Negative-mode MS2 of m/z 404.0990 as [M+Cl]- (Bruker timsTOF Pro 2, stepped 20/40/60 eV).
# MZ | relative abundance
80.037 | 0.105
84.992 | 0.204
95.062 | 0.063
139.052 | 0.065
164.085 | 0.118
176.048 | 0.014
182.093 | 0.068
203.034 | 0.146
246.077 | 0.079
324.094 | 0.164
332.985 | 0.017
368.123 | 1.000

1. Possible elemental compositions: C17H18F3N3O3 (-1.2 ppm), C12H16FN9O4 (-3.6 ppm), C12H22ClF2N7S (-4.9 ppm), C9H19F4N5O6 (+6.6 ppm); 96 CHNOPSFCl formulas within 10 ppm
2. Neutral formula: C17H18F3N3O3
3. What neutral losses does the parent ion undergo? ClH (hydrogen chloride) to 368.123
4. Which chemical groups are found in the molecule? amide; benzene ring; morpholine; imidazole; trifluoromethyl
5. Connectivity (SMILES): CCc1nc[nH]c1C(=O)N1CCOC(c2cccc(OC(F)(F)F)c2)C1
